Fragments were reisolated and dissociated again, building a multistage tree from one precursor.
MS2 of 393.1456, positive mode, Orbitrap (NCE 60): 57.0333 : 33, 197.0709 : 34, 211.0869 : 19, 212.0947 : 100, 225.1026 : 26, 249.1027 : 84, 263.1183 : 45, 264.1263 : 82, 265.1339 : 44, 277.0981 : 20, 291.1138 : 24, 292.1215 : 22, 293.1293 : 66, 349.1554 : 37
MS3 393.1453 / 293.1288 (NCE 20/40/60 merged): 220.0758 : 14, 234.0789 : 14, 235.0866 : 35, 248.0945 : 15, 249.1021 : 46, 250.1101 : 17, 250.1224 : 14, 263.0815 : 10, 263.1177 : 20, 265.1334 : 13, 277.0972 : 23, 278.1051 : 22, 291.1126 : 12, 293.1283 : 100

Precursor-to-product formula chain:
C22H21N2O5+, minus C4H4O3 gives C18H17N2O2+
1. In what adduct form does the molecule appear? [M+H]+
2. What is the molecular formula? C22H20N2O5
3. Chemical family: Camptothecins
4. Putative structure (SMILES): CCc1c2c(nc3ccc(O)cc13)-c1cc3c(c(=O)n1C2)COC(=O)C3(O)CC
5. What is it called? 7-Ethyl-10-hydroxycamptothecin
